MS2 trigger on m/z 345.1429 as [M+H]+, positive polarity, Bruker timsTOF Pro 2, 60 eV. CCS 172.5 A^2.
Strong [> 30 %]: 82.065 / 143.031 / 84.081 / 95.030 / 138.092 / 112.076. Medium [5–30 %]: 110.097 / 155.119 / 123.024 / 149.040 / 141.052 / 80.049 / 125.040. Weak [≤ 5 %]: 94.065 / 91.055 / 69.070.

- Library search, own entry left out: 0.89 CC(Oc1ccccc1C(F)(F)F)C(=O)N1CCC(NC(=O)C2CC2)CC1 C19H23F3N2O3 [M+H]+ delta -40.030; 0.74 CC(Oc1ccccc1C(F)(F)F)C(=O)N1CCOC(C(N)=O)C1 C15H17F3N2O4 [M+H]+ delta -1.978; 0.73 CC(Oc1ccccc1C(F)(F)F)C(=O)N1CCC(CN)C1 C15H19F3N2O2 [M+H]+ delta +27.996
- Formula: C16H19F3N2O3
- Which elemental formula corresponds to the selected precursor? C16H20F3N2O3+
- Interpreted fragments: 155.119 C8H15N2O+; 149.040 C9H6FO+; 143.031 C7H5F2O+; 123.024 C7H4FO+; 112.076 C6H10NO+; 110.097 C7H12N+; 84.081 C5H10N+; 82.065 C5H8N+
- Can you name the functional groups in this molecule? amide, benzene ring, piperidine, trifluoromethyl
- Structure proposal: CC(Oc1ccccc1C(F)(F)F)C(=O)N1CCC(C(N)=O)CC1
